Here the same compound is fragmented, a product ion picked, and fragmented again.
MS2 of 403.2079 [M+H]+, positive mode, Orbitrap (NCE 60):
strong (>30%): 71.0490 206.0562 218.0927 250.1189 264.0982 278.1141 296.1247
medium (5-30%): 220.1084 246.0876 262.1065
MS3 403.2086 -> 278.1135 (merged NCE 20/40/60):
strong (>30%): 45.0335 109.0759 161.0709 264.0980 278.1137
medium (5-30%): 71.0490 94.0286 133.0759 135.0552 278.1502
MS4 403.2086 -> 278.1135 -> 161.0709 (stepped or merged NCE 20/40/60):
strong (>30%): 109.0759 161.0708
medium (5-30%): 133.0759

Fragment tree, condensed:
C19H27N6O4+ -(C6H11N3)-> C13H16N3O4+
FORMULA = C19H26N6O4
SMILES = COCCCn1c(C(=O)NCCCn2ccnc2)cc2c(=O)n(C)c(=O)n(C)c21
